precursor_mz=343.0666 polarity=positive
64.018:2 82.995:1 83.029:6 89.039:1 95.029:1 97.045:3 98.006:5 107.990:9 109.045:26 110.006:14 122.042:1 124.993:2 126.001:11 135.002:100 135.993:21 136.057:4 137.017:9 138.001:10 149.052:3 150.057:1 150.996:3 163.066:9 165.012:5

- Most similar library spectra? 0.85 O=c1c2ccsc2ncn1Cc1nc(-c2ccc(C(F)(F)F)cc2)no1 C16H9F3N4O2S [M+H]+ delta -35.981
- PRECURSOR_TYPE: [M+H]+
- Candidate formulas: C16H11FN4O2S (+1.9 ppm), C13H10ClF3N6 (-4.2 ppm), C7H14F4N4O5S (-8.1 ppm); 127 CHNOPSFCl formulas within 10 ppm
- Composition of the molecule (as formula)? C16H11FN4O2S
- Give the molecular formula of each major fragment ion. 163.066 C9H8FN2+; 135.002 C6H3N2S+; 109.045 C7H6F+
- Which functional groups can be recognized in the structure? benzene ring; thiophene; pyrimidine; aryl fluoride
- Can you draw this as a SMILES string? Cc1ccc(-c2noc(Cn3cnc4sccc4c3=O)n2)cc1F
- Which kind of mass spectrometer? Bruker timsTOF Pro 2
- CE: 60 eV
- Collision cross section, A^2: 184.3
